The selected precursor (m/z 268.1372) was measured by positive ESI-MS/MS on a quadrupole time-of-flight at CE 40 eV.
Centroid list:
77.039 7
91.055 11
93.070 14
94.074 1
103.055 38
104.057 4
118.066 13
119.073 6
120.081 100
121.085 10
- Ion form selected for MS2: [M+H-NH3]+
- Formulas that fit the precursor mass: C14H21F5 (+0.5 ppm), C14H24N2O2S (+2.2 ppm), C11H23ClF2N4 (-5.1 ppm); 18 CHNOPSFCl formulas within 10 ppm
- From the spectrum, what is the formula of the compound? C14H24N2O2S
- Identify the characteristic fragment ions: 91.055 = benzyl/tropylium, 77.039 = phenyl
- Report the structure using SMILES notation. CC(C)(C)CCS(=O)(=O)NCC(N)c1ccccc1
